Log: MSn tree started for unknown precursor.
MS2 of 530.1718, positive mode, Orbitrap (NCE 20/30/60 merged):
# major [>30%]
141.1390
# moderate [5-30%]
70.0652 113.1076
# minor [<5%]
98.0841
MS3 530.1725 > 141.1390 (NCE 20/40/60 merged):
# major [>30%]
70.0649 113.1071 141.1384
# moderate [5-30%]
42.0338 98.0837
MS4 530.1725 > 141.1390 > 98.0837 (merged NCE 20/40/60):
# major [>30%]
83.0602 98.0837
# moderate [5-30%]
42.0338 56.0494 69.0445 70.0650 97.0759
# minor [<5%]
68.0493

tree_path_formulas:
C26H30Cl2N5O3+ -(C18H13Cl2N3O3)-> C8H17N2+ -(C3H7)-> C5H10N2+
{"adduct": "[M+H]+", "formula": "C26H29Cl2N5O3", "smiles": "COc1cc(Nc2c(C#N)cnc3cc(OCCCN4CCN(C)CC4)c(OC)cc23)c(Cl)cc1Cl", "name": "Bosutinib"}
